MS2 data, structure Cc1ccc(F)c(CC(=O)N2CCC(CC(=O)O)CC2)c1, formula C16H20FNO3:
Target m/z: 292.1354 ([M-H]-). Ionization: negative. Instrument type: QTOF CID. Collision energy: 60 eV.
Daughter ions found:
n  Mass  Intensity  assignment
1  89.041  10
2  101.040  13  C8H5-
3  123.061  24  C8H8F-
4  129.034  14  C9H5O-
5  142.086  13  C7H12NO2-
6  145.053  2  C9H7NO-
7  146.061  12  C9H8NO-
8  148.033  6  C9H5FO-
9  149.041  100  C9H6FO-
10  158.060  4  C10H8NO-
CCS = 169.6
